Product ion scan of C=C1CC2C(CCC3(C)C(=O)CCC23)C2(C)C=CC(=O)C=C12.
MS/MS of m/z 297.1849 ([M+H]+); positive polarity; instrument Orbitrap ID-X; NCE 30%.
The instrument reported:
moderate (5-30%): [105.0694 [C8H9+], 107.0851 [C8H11+], 145.1008 [C11H13+], 135.0800 [C9H11O+]]
major (30-100%): [121.1007 [C9H13+], 149.0956 [C10H13O+], 121.0644 [C8H9O+], 93.0695 [C7H9+]]
